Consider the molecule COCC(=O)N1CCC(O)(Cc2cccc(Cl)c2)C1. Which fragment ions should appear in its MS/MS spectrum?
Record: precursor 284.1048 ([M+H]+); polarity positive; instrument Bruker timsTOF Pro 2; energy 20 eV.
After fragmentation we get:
High, 30-100%: m/z 238.1003 284.1057
Mid, 5-30%: m/z 177.0477 194.0737 206.0742 208.0896 266.0950
Low, 0-5%: m/z 102.0558
Collision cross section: 165.3
